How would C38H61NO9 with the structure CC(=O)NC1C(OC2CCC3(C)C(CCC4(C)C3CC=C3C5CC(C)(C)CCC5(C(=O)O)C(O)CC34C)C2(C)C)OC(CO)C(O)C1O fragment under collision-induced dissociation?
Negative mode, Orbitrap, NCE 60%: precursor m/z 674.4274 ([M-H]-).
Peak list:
202.071 6 C8H12NO5-
140.035 11 C6H6NO3-
112.040 24 C5H6NO2-
100.040 100 C4H6NO2-
82.030 7 C4H4NO-
59.014 8 C2H3O2-
58.029 8 C2H4NO-
55.019 6 C3H3O-
